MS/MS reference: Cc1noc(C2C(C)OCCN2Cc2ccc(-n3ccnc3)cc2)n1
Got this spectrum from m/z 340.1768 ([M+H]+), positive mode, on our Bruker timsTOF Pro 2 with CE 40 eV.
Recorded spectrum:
strong (>30%): 157.077 [C10H9N2+] 158.084 [C10H10N2+]
medium (5-30%): 130.066 [C9H8N+] 226.134 [C14H16N3+] 256.145 [C15H18N3O+] 340.178 [C18H22N5O2+]
weak (<5%): 99.069
CCS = 182.2
